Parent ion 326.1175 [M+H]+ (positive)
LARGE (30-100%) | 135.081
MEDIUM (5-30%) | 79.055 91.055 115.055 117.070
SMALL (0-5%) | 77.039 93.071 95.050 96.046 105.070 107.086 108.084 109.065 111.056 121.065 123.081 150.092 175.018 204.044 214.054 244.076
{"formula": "C14H19N3O4S", "groups": "sulfonamide, pyrrolidine, furan", "smiles": "Cc1cc(CNS(=O)(=O)N2CCCC2c2ccc(C)o2)on1", "instrument": "Bruker timsTOF Pro 2", "collision_energy": "20/40/60 eV combined", "ccs": "164.6"}
